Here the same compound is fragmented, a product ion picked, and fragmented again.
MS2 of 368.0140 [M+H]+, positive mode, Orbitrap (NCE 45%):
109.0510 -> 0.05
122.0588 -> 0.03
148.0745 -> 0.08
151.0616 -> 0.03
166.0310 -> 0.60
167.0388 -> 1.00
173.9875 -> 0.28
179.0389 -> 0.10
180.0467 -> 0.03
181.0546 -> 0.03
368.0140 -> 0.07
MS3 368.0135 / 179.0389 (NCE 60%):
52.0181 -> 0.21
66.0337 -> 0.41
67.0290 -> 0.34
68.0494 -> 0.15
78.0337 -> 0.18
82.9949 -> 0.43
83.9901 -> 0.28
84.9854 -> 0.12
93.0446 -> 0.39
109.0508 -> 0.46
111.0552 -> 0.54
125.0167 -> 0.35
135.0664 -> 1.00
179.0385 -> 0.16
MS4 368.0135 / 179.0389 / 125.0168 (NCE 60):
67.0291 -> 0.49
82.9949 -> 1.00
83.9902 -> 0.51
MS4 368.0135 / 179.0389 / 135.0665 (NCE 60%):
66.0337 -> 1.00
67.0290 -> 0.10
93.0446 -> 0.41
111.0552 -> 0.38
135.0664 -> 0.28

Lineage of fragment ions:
C14H12Cl2N5OS+, minus C7H5Cl2NO gives C7H7N4S+, minus C2H2N2 gives C5H5N2S+
C14H12Cl2N5OS+, minus C7H5Cl2NO gives C7H7N4S+, minus CS gives C6H7N4+
{"formula": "C14H11Cl2N5OS", "smiles": "Cc1cc(SCC(=O)Nc2c(Cl)cccc2Cl)n2cnnc2n1"}
